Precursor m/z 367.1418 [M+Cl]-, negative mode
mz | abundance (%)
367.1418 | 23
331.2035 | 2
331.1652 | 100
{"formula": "C18H24N2O4", "smiles": "CCOC(=O)c1cccc(NC(=O)CNC(=O)C2CCCCC2)c1", "instrument": "Orbitrap ID-X", "collision_energy": "NCE 15%"}
